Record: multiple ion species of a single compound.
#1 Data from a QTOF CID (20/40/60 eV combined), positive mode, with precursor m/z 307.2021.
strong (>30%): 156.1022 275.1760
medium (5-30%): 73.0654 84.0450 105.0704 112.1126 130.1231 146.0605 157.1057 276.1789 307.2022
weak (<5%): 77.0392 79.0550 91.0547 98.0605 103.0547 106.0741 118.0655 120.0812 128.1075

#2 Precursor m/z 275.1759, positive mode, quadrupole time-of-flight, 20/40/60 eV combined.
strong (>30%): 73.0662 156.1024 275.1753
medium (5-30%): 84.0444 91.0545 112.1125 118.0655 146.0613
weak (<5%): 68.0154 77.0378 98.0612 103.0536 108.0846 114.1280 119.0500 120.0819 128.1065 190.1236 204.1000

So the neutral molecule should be 306.1948 from 307.2021 as [M+H]+; 306.1948 from 275.1759 as [M+H-CH3OH]+.
1. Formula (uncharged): C17H26N2O3
2. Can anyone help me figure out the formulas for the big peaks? from the [M+H-CH3OH]+ precursor, 156.1024 C8H14NO2+, 112.1125 C7H14N+, 91.0545 C7H7+, 84.0444 C4H6NO+, 73.0662 C4H9O+
3. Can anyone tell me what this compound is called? N-{[2-(methoxymethyl)phenyl]methyl}-2,2,6-trimethylmorpholine-4-carboxamide
4. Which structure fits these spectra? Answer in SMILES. COCc1ccccc1CNC(=O)N1CC(C)OC(C)(C)C1
